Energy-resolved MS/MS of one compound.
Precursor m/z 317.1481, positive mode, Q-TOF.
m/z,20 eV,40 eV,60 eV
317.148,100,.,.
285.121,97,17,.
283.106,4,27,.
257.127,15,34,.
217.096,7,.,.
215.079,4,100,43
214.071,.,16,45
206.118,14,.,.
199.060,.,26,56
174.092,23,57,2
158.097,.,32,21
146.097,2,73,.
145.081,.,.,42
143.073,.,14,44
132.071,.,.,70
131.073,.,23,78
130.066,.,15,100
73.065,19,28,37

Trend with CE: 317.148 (C15H20F3N2O2+) dominant early, 130.066 (C9H8N+) dominant late.
{"adduct": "[M+H]+", "formula": "C15H19F3N2O2", "smiles": "COC(C)(C)C(=O)Nc1cccc2c1CN(CC(F)(F)F)C2"}
